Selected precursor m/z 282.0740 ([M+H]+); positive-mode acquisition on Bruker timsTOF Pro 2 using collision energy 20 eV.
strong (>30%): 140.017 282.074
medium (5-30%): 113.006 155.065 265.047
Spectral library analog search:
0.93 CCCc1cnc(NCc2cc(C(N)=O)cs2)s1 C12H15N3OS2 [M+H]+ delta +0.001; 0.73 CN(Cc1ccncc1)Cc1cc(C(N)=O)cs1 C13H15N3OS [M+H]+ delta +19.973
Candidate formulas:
C12H15N3OS2 (+3.8 ppm), C7H7F4N7O (+6.8 ppm), C8H12F5NO4 (-6.9 ppm); 42 CHNOPSFCl formulas within 10 ppm
Neutral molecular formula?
C12H15N3OS2
Exercise: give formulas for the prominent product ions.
265.047 C12H13N2OS2+, 155.065 C7H11N2S+, 140.017 C6H6NOS+, 113.006 C5H5OS+
Q: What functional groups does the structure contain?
amide, thiophene, thiazole
Candidate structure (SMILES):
CC(C)c1cnc(NCc2cc(C(N)=O)cs2)s1
Name:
5-({[5-(propan-2-yl)-1,3-thiazol-2-yl]amino}methyl)thiophene-3-carboxamide
